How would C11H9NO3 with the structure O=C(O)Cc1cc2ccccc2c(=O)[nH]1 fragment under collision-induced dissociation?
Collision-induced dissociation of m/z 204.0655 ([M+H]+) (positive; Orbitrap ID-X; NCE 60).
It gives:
95.0489 / 4
103.0540 / 88
130.0650 / 20
131.0489 / 100
158.0599 / 33
